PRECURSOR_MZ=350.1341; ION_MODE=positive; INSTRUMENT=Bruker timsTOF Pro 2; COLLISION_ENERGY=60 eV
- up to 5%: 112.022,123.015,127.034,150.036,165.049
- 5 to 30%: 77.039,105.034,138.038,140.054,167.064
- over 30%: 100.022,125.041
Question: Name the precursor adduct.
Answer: [M+H]+
Question: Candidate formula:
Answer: C17H20FN3O2S
Question: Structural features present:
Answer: amide, phenol, tertiary amine, benzene ring, pyrrolidine, thiazole, aryl fluoride
Question: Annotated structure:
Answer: CC(=O)NC1(c2nc(C)cs2)CCN(Cc2ccc(O)c(F)c2)C1
